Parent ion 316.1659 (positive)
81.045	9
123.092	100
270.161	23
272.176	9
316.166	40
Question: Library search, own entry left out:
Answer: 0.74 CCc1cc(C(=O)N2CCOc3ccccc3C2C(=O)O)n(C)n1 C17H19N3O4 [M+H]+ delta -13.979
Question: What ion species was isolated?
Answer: [M+H]+
Question: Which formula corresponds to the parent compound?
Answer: C17H21N3O3
Question: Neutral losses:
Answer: CO2 (carbon dioxide) to 272.176; CH2O2 (formic acid (or H2O + CO)) to 270.161
Question: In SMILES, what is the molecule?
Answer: CC(C)n1ccc(CN2CCOc3ccccc3C2C(=O)O)n1
Question: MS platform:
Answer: Bruker timsTOF Pro 2
Question: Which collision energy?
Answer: 20 eV
Question: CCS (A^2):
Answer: 171.9
